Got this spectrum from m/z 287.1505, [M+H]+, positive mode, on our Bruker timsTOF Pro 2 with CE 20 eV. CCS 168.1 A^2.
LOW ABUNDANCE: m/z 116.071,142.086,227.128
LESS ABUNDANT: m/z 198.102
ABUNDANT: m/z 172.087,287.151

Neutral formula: C15H18N4O2. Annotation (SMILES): COC(=O)CN1CCN(c2cnc3ccccc3n2)CC1.
